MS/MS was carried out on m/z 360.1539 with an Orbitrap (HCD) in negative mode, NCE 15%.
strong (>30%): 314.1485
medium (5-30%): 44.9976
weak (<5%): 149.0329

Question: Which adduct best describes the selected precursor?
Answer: [M+HCOO]-
Question: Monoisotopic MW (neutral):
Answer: 315.1558
Question: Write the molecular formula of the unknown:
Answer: C15H20F3N3O
Question: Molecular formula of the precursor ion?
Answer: C16H21F3N3O3-
Question: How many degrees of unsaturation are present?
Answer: 6
Question: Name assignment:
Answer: N-(1-bicyclo[2.2.1]hept-2-ylethyl)-1-methyl-3-(trifluoromethyl)-1H-pyrazole-5-carboxamide
Question: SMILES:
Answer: CC(NC(=O)c1cc(C(F)(F)F)nn1C)C1CC2CCC1C2
